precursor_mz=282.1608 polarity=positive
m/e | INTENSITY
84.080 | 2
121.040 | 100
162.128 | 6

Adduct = [M+H]+
Candidate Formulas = C9H21ClFN7 (+1.5 ppm), C17H19N3O (+2.5 ppm), C7H17F2N9O (+4.0 ppm), C7H20FN9S (-4.0 ppm), C12H19F4N3 (+7.2 ppm); 14 CHNOPSFCl formulas within 10 ppm
Formula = C17H19N3O
Fragments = 162.128 C11H16N+, 121.040 C6H5N2O+
Diagnostic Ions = 84.080 = tetrahydropyridinium (piperidine type)
Rdbe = 10
Name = 4-phenyl-N-(pyridin-3-yl)piperidine-1-carboxamide
Smiles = N1(C(=O)Nc2cccnc2)CCC(c2ccccc2)CC1
Instrument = Bruker timsTOF Pro 2
Collision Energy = 40 eV
Ccs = 177.2
